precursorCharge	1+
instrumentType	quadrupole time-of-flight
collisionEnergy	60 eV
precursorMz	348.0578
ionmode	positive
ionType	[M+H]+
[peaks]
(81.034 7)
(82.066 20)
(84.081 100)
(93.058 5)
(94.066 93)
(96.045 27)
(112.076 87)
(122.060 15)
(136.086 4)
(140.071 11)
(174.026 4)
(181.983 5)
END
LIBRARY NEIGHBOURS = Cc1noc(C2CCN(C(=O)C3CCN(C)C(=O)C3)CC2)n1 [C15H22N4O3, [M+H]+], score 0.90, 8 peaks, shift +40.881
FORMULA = C16H14ClN3O2S
FRAGMENTS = 112.076 C6H10NO+; 96.045 C5H6NO+; 94.066 C6H8N+; 84.081 C5H10N+; 82.066 C5H8N+
SMILES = CN1CCC(c2nc(-c3sc4ccccc4c3Cl)no2)CC1=O
